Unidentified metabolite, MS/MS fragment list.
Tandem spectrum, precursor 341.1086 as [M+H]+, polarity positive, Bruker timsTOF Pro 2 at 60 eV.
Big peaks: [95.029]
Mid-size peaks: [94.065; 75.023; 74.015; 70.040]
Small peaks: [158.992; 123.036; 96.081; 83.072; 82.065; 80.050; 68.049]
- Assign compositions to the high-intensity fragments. 95.029 C6H4F+, 75.023 C6H3+, 70.040 C2H4N3+
- formula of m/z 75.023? C6H3+
- MolecularFormula: C14H17FN4O3S
- Unsaturation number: 8
- Proposed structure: O=S(=O)(c1ccc(F)cc1)N1CCCC(O)(Cn2ccnn2)C1
